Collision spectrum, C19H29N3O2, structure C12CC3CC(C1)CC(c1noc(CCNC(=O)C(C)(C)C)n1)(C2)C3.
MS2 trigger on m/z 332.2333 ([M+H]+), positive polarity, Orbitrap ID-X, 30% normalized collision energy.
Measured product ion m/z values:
{(57.0698; 17) (102.0912; 36) (135.1167; 100) (156.1017; 26) (231.1491; 87) (332.2328; 17)}
